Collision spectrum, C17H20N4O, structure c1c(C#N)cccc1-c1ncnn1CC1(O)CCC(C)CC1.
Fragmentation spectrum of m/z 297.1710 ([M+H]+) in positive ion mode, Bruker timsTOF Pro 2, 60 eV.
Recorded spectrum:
>30%: 102.0340 [C7H4N+] 129.0452 [C8H5N2+] 144.0561 [C8H6N3+] 171.0672 [C9H7N4+]
5-30%: 67.0545 [C5H7+] 116.0496 117.0451 142.0532 [C9H6N2+]
Ion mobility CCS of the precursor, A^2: 179.9
